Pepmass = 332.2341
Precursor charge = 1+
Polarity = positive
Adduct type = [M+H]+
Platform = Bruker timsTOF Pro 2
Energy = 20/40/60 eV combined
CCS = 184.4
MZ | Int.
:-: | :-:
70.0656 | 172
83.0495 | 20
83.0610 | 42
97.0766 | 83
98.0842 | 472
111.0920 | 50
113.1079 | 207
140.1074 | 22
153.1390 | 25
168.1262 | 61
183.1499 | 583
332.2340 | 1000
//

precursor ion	C19H30N3O2+
formula	C19H29N3O2
smiles	Cc1cccc(C)c1NC(=O)CN1CCN(CC2CCOC2)CC1
